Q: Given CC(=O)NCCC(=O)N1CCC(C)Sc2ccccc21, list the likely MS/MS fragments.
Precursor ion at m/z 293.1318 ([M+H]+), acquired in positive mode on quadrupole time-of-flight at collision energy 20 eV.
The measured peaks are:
293.133 ... 16% C15H21N2O2S+ | 251.122 ... 6% C13H19N2OS+ | 234.096 ... 14% C13H16NOS+ | 180.085 ... 100% C10H14NS+ | 138.038 ... 3% C7H8NS+ | 114.055 ... 40% C5H8NO2+ | 72.045 ... 2% C3H6NO+
